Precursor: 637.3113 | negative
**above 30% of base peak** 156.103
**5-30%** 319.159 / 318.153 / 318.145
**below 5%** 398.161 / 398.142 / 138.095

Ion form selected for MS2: [2M-H]-
Which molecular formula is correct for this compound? C18H22FNO3
Functional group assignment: carboxylic acid; amide; benzene ring; piperidine; aryl fluoride
Proposed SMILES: O=C(O)CCC1CCCCN1C(=O)CC=Cc1ccc(F)cc1
MS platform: Bruker timsTOF Pro 2
Energy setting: 40 eV
CCS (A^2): 250.9
